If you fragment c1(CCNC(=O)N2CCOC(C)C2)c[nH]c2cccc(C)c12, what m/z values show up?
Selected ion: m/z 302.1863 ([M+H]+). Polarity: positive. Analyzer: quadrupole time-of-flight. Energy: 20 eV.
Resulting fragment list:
	102.092:0.48
	128.071:0.10
	158.097:1.00
	171.113:0.03
	201.103:0.53
	302.187:0.07
Ion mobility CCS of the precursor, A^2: 168.8
